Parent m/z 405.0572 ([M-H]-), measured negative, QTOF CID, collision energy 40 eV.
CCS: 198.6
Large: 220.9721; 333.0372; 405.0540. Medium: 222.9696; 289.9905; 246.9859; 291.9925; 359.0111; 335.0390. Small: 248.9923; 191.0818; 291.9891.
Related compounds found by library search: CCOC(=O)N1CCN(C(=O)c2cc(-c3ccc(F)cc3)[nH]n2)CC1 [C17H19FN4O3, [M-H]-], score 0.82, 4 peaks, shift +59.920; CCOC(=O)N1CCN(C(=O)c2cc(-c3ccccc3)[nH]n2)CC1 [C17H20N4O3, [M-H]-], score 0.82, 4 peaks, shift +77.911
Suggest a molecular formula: C17H19BrN4O3
Observed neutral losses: C2H6O (ethanol) to 359.0111
Unsaturation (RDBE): 10
Present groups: amide, carbamate, benzene ring, piperazine, pyrazole, aryl bromide
What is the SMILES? CCOC(=O)N1CCN(C(=O)c2cc(-c3ccc(Br)cc3)n[nH]2)CC1
